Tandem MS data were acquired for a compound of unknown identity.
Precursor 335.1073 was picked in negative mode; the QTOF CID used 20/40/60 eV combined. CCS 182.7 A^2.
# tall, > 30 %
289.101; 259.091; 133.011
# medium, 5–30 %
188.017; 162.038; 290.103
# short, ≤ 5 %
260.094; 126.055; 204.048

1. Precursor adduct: [M+HCOO]-
2. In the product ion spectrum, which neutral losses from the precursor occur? CH2O2 (formic acid from the adduct) to 289.101
3. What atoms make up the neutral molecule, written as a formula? C15H18N2O2S
4. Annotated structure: C(=O)(NCc1cc2ccccc2s1)NC1(CCO)CC1
